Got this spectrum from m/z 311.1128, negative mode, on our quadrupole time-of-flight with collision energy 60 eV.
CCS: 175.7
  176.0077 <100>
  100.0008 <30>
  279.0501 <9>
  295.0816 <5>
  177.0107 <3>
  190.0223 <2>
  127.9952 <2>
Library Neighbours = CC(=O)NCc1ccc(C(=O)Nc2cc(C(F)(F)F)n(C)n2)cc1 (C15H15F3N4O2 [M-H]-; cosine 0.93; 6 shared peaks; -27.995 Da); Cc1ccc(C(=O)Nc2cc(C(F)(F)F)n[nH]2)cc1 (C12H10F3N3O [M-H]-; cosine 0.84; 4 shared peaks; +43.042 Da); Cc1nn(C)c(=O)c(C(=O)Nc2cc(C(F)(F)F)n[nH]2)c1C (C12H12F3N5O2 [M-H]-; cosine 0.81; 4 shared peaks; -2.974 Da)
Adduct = [M-H]-
Candidate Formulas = C14H15F3N4O (+0.9 ppm), C11H17ClN8O (-4.2 ppm), C11H22ClFN4OS (+4.4 ppm), C16H16N4O3 (-6.9 ppm), C13H25FO3S2 (-9.1 ppm); 44 CHNOPSFCl formulas within 10 ppm
Formula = C14H15F3N4O
Precursor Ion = C14H14F3N4O-
Name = 3-(dimethylamino)-N-[1-methyl-5-(trifluoromethyl)-1H-pyrazol-3-yl]benzamide
Smiles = CN(C)c1cccc(C(=O)Nc2cc(C(F)(F)F)n(C)n2)c1
